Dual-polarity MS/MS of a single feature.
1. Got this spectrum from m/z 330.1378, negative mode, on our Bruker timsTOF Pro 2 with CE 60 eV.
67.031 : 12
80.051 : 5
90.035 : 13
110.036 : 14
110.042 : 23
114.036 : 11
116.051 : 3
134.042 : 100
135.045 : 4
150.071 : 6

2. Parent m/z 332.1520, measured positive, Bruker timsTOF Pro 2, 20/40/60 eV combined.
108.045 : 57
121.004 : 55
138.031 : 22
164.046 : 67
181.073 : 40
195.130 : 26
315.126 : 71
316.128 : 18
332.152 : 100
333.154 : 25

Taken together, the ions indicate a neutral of 331.1451 from 330.1378 as [M-H]-, 331.1447 from 332.1520 as [M+H]+.
1. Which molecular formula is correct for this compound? C16H18FN5O2
2. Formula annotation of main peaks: from the [M-H]- precursor, 134.042 C8H5FN-, 110.042 C6H5FN-, 110.036 C4H4N3O-, 90.035 C6H4N-, 67.031 C3H3N2-
3. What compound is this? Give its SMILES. CC1CN(c2cccc(F)c2)CCN1C(=O)c1cc(C(N)=O)[nH]n1
